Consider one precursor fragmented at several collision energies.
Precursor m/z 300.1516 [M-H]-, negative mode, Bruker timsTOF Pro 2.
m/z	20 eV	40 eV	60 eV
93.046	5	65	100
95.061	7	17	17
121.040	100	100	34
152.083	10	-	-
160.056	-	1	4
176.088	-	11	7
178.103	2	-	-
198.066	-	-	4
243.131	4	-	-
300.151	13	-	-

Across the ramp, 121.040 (C6H5N2O-) is the base peak at the low end and 93.046 (C5H5N2-) at the high end.
Based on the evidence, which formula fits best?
C17H20FN3O
Elucidated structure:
CN(C(=O)Cc1cc(C)[nH]n1)C(c1ccc(F)cc1)C1CC1
